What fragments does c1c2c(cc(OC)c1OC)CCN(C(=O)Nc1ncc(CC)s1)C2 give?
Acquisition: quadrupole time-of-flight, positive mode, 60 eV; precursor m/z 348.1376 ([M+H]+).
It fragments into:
large [above 30% of base peak]: 134.0645; 144.0450; 146.0631; 155.0281; 158.0606; 162.0555; 174.0557; 176.0713; 189.0788; 190.0508; 204.0661. medium [5-30%]: 91.0549; 130.0657; 159.0680; 160.0760; 205.0734.
Collision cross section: 189.5
